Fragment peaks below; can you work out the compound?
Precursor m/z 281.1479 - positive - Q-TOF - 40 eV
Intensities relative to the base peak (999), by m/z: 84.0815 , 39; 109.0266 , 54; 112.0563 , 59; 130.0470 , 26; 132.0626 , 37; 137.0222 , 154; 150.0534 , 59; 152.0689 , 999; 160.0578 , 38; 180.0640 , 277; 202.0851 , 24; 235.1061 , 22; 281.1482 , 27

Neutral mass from [M+H]+: 281.1479 - 1.0073 = 280.1406 Da.
14 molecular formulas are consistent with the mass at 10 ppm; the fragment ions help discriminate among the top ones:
C8H21N6O3P -2.3 ppm, 92%
C12H19F3N2O2 +2.7 ppm, 99%
C10H16N8O2 +3.6 ppm, 95%
Most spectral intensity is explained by C12H19F3N2O2; it sits at +2.7 ppm with RDBE 3.
Assign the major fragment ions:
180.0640 C7H9F3NO+, loss of C5H11NO
152.0689 C6H9F3N+, loss of C6H11NO2
150.0534 C6H7F3N+, loss of C6H13NO2
137.0222 C5H4F3O+, loss of C7H16N2O
132.0626 C6H8F2N+, loss of C6H12FNO2
109.0266 C4H4F3+, loss of C8H16N2O2
84.0815 C5H10N+, loss of C7H10F3NO2
Assign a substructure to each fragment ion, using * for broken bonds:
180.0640 *C(=O)C1CN(C)CC1C(F)(F)F
152.0689 *C1CN(C)CC1C(F)(F)F
150.0534 *C1CN(C)CC1C(F)(F)F
Final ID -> CN1CC(C(=O)NCC2(O)CCC2)C(C(F)(F)F)C1 | C12H19F3N2O2
